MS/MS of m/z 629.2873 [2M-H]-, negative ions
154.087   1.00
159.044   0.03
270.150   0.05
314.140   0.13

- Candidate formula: C18H21NO4
- For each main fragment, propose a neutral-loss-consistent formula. 314.140 C18H20NO4-, 270.150 C17H20NO2-, 154.087 C8H12NO2-
- Predicted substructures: carboxylic acid, amide, benzene ring, piperidine
- 2D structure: O=C(O)C1CC12CCN(C(=O)Cc1ccc3c(c1)CCO3)CC2
- Common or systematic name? 6-[2-(2,3-dihydro-1-benzofuran-5-yl)acetyl]-6-azaspiro[2.5]octane-1-carboxylic acid
- Instrument: Bruker timsTOF Pro 2
- Energy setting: 60 eV
- CCS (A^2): 239.7
